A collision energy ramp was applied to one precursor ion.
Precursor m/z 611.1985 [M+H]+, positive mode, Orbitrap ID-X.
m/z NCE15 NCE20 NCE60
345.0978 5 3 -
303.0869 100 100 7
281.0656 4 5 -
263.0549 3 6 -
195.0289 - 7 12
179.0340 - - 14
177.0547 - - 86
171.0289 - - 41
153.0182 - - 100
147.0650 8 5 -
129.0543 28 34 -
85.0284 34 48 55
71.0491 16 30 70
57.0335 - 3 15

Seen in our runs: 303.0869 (C16H15O6+) tops the low-energy scan, 153.0182 (C7H5O4+) tops the high-energy scan.
fragments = 303.0869 C16H15O6+, 195.0289 C9H7O5+, 179.0340 C9H7O4+, 177.0547 C10H9O3+, 171.0289 C7H7O5+, 153.0182 C7H5O4+, 129.0543 C6H9O3+, 85.0284 C4H5O2+
formula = C28H34O15
class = Flavonoids / Flavonoid glycosides
name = hesperidin
smiles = COc1ccc(C2CC(=O)c3c(O)cc(OC4OC(COC5OC(C)C(O)C(O)C5O)C(O)C(O)C4O)cc3O2)cc1O
